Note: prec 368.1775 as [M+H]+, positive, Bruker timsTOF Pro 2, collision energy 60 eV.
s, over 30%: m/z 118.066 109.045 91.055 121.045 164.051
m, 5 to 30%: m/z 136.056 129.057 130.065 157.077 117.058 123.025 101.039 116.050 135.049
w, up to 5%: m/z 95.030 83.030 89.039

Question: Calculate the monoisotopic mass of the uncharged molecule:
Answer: 367.1696
Question: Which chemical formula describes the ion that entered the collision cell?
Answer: C21H23FN3O2+
Question: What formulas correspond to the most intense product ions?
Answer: 164.051 C9H7FNO+; 136.056 C8H7FN+; 109.045 C7H6F+
Question: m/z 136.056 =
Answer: C8H7FN+
Question: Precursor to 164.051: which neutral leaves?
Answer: C12H16N2O
Question: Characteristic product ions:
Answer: 109.045 = fluorobenzyl
Question: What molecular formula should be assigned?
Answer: C21H22FN3O2
Question: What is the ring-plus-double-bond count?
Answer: 12
Question: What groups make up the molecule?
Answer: tertiary amine, aniline nitrogen, benzene ring, morpholine, aryl fluoride
Question: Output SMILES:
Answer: N(Cc1ncc(-c2ccc(F)cc2)o1)c1ccccc1CN1CCOCC1
